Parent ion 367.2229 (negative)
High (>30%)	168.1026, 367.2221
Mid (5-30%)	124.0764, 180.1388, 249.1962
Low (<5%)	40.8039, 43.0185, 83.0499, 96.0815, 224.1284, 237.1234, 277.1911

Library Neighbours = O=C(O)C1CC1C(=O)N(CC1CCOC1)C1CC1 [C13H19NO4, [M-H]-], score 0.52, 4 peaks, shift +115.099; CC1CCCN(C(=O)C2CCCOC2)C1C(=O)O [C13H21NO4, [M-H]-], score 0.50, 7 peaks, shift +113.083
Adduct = [M-H]-
Formula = C19H32N2O5
Class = Amino acids, peptides, and analogues
Name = Perindopril
Smiles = CCCC(NC(C)C(=O)N1C(C(=O)O)CC2CCCCC21)C(=O)OCC
Instrument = Orbitrap ID-X
Collision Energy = stepped or merged NCE 20/30/60
